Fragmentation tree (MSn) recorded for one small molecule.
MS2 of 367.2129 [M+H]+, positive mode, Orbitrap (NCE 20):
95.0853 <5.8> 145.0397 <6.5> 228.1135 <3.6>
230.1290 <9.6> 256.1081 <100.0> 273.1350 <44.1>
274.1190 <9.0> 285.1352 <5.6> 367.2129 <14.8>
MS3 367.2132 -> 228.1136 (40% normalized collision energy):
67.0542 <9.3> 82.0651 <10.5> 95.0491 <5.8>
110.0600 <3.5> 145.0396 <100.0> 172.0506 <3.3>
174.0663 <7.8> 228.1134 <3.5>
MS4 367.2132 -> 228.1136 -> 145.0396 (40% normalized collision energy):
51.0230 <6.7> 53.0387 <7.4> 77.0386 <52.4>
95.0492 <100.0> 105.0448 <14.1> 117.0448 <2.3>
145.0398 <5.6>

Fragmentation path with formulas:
C21H27N4O2+ -(C8H13NO)-> C13H14N3O+ -(C5H9N)-> C8H5N2O+
Question: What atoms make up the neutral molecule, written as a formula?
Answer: C21H26N4O2
Question: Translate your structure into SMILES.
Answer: O=C(NCCC1=CCCC1)N1CCC(c2nc(-c3ccccc3)no2)CC1
